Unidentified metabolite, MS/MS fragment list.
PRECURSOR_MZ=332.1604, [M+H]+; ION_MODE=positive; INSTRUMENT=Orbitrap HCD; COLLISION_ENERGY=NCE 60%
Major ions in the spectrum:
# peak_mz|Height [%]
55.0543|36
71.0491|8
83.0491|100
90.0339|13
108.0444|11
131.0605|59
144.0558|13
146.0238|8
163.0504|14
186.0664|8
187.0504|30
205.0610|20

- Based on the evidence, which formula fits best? C17H21N3O4
- Elucidated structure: CCOC1COCCC1NC(=O)c1cccn2c(=O)cc(C)nc12
